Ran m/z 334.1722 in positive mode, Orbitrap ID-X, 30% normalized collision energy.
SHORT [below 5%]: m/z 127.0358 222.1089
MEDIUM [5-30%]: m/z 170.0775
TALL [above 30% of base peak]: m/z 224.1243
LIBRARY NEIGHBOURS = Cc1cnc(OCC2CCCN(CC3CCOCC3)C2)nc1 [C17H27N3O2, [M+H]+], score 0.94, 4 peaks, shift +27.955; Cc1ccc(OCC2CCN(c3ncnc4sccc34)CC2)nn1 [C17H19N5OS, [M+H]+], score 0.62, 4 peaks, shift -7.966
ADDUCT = [M+H]+
NEUTRAL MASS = 333.1653
CANDIDATE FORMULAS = C18H21F2N3O (-1.0 ppm), C14H28N3O2PS (+2.8 ppm), C11H18F3N9 (+3.6 ppm), C13H24FN5O2S (+4.4 ppm); 16 CHNOPSFCl formulas within 5 ppm
FORMULA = C18H21F2N3O
SMILES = Cc1cnc(OCC2CCCN(Cc3cc(F)cc(F)c3)C2)nc1
